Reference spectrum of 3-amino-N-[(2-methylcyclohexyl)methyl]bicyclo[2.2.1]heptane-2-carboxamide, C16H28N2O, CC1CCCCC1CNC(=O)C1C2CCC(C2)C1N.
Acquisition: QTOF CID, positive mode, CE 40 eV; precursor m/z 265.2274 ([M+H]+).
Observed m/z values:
• 69.0706	514 "C5H9+"
• 72.0450	1000 "C3H6NO+"
• 93.0704	209 "C7H9+"
• 94.0660	220 "C6H8N+"
• 95.0861	753 "C7H11+"
• 110.0974	194 "C7H12N+"
• 111.1173	612 "C8H15+"
• 121.0654	101 "C8H9O+"
• 128.1437	379 "C8H18N+"
• 138.0918	276 "C8H12NO+"
• 182.1544	376 "C11H20NO+"
• 248.2016	136 "C16H26NO+"
